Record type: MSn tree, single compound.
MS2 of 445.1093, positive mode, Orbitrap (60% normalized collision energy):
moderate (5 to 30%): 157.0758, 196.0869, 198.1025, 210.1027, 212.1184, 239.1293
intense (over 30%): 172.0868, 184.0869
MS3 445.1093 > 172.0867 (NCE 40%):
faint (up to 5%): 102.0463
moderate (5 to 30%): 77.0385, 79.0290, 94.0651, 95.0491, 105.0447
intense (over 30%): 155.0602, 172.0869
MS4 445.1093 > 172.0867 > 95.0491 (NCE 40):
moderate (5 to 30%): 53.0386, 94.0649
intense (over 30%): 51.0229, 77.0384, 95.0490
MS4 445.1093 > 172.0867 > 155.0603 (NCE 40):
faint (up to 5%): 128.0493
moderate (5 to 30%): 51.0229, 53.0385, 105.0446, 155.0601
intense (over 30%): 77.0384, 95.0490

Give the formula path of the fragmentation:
C21H22ClN4O3S+ -(C11H12ClNO3S)-> C10H10N3+ -(H3N)-> C10H7N2+
- What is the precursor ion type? [M+H]+
- Elemental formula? C21H21ClN4O3S
- Give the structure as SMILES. COc1ccc(Cl)cc1S(=O)(=O)N1CCN(c2ccc(-c3ccccc3)nn2)CC1
